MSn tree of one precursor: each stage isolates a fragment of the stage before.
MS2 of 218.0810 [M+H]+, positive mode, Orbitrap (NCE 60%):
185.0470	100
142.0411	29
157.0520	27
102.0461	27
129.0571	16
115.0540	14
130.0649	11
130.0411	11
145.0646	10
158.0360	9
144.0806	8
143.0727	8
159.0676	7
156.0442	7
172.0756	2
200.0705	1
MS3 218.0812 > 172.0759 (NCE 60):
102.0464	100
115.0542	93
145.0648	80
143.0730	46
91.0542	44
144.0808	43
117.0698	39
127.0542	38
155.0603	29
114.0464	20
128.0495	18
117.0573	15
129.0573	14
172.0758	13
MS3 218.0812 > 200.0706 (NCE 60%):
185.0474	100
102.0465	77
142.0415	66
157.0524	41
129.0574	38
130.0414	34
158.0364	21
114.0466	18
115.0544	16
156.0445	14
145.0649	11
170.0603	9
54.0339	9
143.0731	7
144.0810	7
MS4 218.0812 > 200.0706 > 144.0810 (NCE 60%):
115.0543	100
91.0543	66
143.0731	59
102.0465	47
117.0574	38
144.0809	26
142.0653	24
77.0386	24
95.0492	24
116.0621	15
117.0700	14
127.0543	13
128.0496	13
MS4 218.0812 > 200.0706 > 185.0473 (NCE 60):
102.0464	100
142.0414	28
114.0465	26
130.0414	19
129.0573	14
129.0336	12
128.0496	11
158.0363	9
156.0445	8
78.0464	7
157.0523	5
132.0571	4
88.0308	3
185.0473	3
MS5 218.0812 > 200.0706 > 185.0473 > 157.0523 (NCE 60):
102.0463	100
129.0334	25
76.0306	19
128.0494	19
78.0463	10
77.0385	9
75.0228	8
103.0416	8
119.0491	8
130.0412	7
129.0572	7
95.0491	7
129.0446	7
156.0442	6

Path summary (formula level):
C12H12NO3+ -(CH2O2)-> C11H10NO+
C12H12NO3+ -(H2O)-> C12H10NO2+ -(C2O2)-> C10H10N+
C12H12NO3+ -(H2O)-> C12H10NO2+ -(CH3)-> C11H7NO2+ -(CO)-> C10H7NO+
Composition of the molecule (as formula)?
C12H11NO3
Exam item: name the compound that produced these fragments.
4-(2-methoxyphenyl)-1H-pyrrole-3-carboxylic acid
Q: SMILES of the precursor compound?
COc1ccccc1-c1c[nH]cc1C(=O)O
